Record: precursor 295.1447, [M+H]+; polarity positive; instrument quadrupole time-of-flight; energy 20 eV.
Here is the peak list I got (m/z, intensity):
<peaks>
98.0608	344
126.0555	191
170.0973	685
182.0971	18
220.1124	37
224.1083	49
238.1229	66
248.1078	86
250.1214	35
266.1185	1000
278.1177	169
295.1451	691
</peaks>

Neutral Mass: 294.1368
Precursor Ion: C18H19N2O2+
Fragments: 278.1177 C18H16NO2+; 266.1185 C17H16NO2+; 170.0973 C12H12N+; 126.0555 C6H8NO2+; 98.0608 C5H8NO+
Neutral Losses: H3N (ammonia) to 278.1177
Formula: C18H18N2O2
Rdbe: 11
Groups: amide; lactam; benzene ring
Smiles: O=C1CCC(C(=O)Nc2ccccc2-c2ccccc2)CN1
